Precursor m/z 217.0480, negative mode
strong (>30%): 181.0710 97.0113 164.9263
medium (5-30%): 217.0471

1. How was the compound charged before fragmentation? [M+Cl]-
2. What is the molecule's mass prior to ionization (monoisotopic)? 182.0790
3. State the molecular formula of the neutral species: C6H14O6
4. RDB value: 0
5. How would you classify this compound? Carbohydrates and carbohydrate conjugates
6. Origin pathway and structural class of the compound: Carbohydrates / Saccharides / Monosaccharides
7. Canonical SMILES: OCC(O)C(O)C(O)C(O)CO
8. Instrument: Orbitrap ID-X
9. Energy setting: NCE 20
